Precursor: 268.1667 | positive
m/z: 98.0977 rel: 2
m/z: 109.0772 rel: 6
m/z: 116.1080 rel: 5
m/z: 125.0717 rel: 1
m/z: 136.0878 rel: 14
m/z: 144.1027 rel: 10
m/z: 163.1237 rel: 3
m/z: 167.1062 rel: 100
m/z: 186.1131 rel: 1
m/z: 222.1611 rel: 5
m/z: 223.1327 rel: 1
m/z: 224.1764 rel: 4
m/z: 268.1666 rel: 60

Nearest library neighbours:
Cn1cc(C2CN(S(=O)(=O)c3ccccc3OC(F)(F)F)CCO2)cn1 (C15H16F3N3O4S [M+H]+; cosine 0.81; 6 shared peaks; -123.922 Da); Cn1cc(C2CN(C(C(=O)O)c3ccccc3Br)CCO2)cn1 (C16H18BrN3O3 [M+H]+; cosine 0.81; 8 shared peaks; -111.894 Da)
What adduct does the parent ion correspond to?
[M+H]+
Monoisotopic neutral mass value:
267.1583
Which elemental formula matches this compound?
C13H21N3O3
Can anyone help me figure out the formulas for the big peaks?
144.1027 C7H14NO2+; 136.0878 C7H10N3+; 109.0772 C6H9N2+
SMILES:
c1(C2CN(C(CCC)C(=O)O)CCO2)cnn(C)c1
What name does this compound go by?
2-[2-(1-methyl-1H-pyrazol-4-yl)morpholin-4-yl]pentanoic acid
Instrument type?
Bruker timsTOF Pro 2
Collision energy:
20 eV
